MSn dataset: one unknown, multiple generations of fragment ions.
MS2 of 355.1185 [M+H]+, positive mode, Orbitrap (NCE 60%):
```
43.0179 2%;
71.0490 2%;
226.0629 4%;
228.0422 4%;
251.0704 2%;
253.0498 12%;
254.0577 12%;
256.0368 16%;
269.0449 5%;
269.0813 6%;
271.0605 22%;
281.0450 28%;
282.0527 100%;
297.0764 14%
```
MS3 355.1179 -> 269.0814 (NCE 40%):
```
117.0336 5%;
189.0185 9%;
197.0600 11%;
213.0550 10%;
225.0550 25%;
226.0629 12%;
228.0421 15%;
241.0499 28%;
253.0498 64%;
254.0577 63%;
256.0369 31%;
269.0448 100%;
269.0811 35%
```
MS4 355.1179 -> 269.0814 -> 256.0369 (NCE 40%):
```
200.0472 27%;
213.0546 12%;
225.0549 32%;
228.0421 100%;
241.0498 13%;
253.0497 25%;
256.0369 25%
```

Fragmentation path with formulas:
C20H19O6+ -(C4H6O2)-> C16H13O4+
{"formula": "C20H18O6", "class": "Organoheterocyclic compounds > Benzopyrans > 1-benzopyrans", "smiles": "COc1cccc2oc3cc4c(c(O)c3c(=O)c12)C1CCCC(C)(O4)O1", "name": "Chaetoxanthone B"}
